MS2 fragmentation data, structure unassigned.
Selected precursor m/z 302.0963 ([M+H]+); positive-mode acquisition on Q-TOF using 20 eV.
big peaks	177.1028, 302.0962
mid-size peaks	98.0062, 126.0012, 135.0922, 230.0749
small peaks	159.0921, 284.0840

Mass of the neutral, [M+H]+ basis: 302.0963 - 1.0073 = 301.0890 Da
Elemental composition C15H15N3O2S (+1.7 ppm, RDBE 10), picked from 45 formulas within 10 ppm.
Assigned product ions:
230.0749 C12H12N3S+, loss of C3H4O2
177.1028 C10H13N2O+, loss of C5H3NOS
159.0921 C10H11N2+, loss of C5H5NO2S
135.0922 C8H11N2+, loss of C7H5NO2S
126.0012 C5H4NOS+, loss of C10H12N2O
98.0062 C4H4NS+, loss of C11H12N2O2
Cleavage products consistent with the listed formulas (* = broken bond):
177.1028 *N1CCC(=O)N(C)c2ccccc21
126.0012 *C(=O)Cc1cscn1
98.0062 *Cc1cscn1
Result: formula C15H15N3O2S, SMILES CN1C(=O)CCN(C(=O)Cc2cscn2)c2ccccc21
